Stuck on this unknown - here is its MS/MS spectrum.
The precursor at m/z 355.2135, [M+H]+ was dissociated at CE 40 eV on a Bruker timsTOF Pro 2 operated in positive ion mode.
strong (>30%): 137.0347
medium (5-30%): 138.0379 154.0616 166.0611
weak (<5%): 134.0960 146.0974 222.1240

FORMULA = C20H26N4O2
SMILES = n1c(C(=O)NCC(C(C)C)N2CCc3ccccc3C2)cc2n1CCO2
